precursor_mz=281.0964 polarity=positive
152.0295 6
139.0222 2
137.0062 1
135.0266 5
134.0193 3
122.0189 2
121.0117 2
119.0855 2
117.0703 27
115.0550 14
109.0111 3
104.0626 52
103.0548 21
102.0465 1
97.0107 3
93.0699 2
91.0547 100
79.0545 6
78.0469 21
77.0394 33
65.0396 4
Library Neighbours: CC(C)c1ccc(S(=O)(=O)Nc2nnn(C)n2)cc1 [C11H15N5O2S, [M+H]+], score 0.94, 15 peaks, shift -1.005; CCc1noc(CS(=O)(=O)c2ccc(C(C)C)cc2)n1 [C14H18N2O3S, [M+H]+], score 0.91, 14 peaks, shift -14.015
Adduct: [M+H]+
Candidate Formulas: C13H16N2O3S (+3.4 ppm), C10H20N2O3S2 (-8.6 ppm), C14H17O4P (+9.6 ppm); 35 CHNOPSFCl formulas within 10 ppm
Formula: C13H16N2O3S
Fragments: 117.0703 C9H9+, 104.0626 C8H8+, 91.0547 C7H7+, 78.0469 C6H6+, 77.0394 C6H5+
Diagnostic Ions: 91.0547 = benzyl/tropylium; 77.0394 = phenyl
Rdbe: 7
Name: 3-methyl-4-{[4-(propan-2-yl)benzenesulfonyl]methyl}-1,2,5-oxadiazole
Smiles: Cc1nonc1CS(=O)(=O)c1ccc(C(C)C)cc1
Instrument: Bruker timsTOF Pro 2
Collision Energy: 60 eV
Ccs: 166.2
